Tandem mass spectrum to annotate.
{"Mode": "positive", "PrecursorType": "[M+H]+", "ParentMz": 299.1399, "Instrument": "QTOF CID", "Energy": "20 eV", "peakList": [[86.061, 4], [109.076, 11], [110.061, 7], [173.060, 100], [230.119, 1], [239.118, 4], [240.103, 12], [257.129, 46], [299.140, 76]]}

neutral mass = 298.1317
precursor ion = C17H19N2O3+
fragments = 257.129 C15H17N2O2+; 173.060 C11H9O2+; 109.076 C6H9N2+
formula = C17H18N2O3
rdbe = 10
groups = amide, benzene ring, furan
smiles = CCc1ccc2occ(C(=O)NCc3oc(C)nc3C)c2c1
name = N-[(2,4-dimethyl-1,3-oxazol-5-yl)methyl]-5-ethyl-1-benzofuran-3-carboxamide
